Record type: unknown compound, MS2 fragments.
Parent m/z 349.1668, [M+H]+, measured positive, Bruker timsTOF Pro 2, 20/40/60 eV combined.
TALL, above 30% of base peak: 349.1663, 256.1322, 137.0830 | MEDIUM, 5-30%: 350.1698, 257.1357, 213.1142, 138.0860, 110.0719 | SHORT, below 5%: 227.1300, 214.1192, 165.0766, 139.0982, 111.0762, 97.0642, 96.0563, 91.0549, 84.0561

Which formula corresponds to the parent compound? C20H20N4O2
Name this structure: 1-{3-methyl-5H,6H,7H,8H-[1,2,4]triazolo[4,3-a]pyrazin-7-yl}-2-phenoxy-2-phenylethan-1-one
SMILES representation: c1cccc(OC(C(=O)N2CCn3c(C)nnc3C2)c2ccccc2)c1
